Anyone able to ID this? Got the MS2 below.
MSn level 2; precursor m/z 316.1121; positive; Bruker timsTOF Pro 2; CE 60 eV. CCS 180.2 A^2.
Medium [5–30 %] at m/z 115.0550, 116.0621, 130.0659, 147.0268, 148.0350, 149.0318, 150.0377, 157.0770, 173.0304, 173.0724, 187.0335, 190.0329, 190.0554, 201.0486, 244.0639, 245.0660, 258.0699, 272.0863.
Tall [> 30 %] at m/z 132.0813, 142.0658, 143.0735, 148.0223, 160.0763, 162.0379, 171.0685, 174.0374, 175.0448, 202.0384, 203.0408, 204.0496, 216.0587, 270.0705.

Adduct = [M+H]+
Fragments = 270.0705 C14H12N3OS+, 175.0448 C10H9NS+, 174.0374 C10H8NS+
Formula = C16H17N3O2S
Rdbe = 10
Smiles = O=C1CCc2cc(-c3csc(N4CCOCC4)n3)ccc2N1
